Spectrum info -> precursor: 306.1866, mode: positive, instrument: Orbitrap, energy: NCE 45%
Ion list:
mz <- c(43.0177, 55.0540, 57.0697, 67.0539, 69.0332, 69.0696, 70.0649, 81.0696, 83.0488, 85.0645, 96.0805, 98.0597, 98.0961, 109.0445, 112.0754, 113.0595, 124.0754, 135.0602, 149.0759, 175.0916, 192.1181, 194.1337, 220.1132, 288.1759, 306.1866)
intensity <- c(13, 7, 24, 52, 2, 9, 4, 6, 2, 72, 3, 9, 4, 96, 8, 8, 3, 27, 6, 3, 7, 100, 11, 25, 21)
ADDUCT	[M+H]+
FORMULA	C18H24FNO2
FRAGMENTS	288.1759 C18H23FNO+; 194.1337 C12H17FN+; 135.0602 C9H8F+; 109.0445 C7H6F+; 85.0645 C5H9O+; 67.0539 C5H7+; 57.0697 C4H9+; 43.0177 C2H3O+
NEUTRAL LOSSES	H2O (water) to 288.1759
DIAGNOSTIC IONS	109.0445 = fluorobenzyl, 57.0697 = butyl cation
SMILES	O=C(C1CCOCC1)N1CCCCC(c2ccc(F)cc2)C1
